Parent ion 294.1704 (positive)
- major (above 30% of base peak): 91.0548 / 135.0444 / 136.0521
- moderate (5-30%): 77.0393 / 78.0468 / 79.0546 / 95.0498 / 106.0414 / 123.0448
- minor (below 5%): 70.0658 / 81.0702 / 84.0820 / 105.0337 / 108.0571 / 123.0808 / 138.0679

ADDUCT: [M+H]+
FORMULA: C16H23NO4
PRECURSOR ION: C16H24NO4+
FRAGMENTS: 136.0521 C8H8O2+, 135.0444 C8H7O2+, 123.0448 C7H7O2+, 106.0414 C7H6O+, 91.0548 C7H7+, 79.0546 C6H7+, 78.0468 C6H6+, 77.0393 C6H5+
SMILES: C1CCC(C)(CNC(=O)COc2ccc(C)cc2OC)O1
INSTRUMENT: Bruker timsTOF Pro 2
COLLISION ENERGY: 60 eV
CCS: 170.1
